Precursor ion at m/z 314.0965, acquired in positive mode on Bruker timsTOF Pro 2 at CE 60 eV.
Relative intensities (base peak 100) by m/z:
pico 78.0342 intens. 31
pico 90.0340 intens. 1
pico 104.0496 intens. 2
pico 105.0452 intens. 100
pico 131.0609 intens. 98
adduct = [M+H]+
formula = C16H15N3O2S
smiles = CONC(=O)c1ccccc1SCc1cn2ccccc2n1
name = 2-[({imidazo[1,2-a]pyridin-2-yl}methyl)sulfanyl]-N-methoxybenzamide
